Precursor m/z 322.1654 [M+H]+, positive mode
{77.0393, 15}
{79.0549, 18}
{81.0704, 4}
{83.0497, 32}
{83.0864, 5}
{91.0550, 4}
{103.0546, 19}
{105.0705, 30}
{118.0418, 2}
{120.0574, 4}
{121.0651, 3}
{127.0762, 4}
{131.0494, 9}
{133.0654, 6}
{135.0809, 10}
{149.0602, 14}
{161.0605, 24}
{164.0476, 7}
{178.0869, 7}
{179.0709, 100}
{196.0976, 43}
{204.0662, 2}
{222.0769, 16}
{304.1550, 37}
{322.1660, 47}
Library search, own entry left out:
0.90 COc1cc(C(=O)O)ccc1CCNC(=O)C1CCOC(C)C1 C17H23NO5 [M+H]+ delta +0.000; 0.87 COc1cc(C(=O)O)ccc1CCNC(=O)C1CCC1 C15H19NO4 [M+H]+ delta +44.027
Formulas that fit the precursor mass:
C17H23NO5 (+1.6 ppm), C18H19N5O (-2.6 ppm), C10H21ClFN9 (-3.5 ppm), C16H24N3O2P (-7.8 ppm); 28 CHNOPSFCl formulas within 10 ppm
What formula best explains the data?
C17H23NO5
Substructures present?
carboxylic acid; amide; methoxy; benzene ring
Annotated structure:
COc1cc(C(=O)O)ccc1CCNC(=O)C1CC(C)OC1C
Instrument:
Bruker timsTOF Pro 2
Energy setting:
stepped 20/40/60 eV
Collision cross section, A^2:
177.1
